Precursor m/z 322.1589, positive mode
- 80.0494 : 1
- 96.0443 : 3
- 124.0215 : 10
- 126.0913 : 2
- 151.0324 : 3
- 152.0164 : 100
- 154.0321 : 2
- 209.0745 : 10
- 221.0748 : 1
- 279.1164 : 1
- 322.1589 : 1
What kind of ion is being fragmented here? [M+H]+. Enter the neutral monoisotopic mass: 321.1511. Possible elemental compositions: C9H23N9S2 (-0.5 ppm), C10H22F3N3O5 (+1.5 ppm), C16H23N3O2S (+1.6 ppm), C14H28NO3PS (-3.5 ppm), C13H22ClF2N5 (-4.8 ppm); 16 CHNOPSFCl formulas within 5 ppm. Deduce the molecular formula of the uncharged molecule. C16H23N3O2S. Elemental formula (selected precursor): C16H24N3O2S+. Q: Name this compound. 1-[2-(methylsulfanyl)pyridine-3-carbonyl]-4-(oxolan-3-yl)-1,4-diazepane. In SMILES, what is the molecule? CSc1ncccc1C(=O)N1CCCN(C2CCOC2)CC1. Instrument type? Orbitrap ID-X. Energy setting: NCE 45.
